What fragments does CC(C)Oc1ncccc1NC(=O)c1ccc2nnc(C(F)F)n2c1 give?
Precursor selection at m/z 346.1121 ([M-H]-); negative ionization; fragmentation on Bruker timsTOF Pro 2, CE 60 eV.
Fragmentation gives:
major, >30% at m/z 148.032.
moderate, 5-30% at m/z 74.004, 76.019, 100.019, 118.041, 135.020, 168.038.
Collision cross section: 180.6
